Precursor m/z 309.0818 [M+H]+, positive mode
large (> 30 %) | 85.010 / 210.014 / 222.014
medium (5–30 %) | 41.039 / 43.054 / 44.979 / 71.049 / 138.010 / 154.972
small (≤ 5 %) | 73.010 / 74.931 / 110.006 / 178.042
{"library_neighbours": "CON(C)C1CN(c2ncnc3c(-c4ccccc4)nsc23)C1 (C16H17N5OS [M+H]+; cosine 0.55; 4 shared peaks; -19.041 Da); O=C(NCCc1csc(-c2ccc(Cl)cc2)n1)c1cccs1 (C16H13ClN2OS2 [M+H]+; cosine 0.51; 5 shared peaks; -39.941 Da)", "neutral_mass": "308.0750", "formula": "C15H17ClN2OS", "precursor_ion": "C15H18ClN2OS+", "fragments": "222.014 C11H9ClNS+, 210.014 C10H9ClNS+, 71.049 C4H7O+, 43.054 C3H7+, 41.039 C3H5+", "smiles": "CCCC(=O)NCCc1csc(-c2ccc(Cl)cc2)n1", "name": "Azoramide", "instrument": "Orbitrap ID-X", "collision_energy": "NCE 60"}
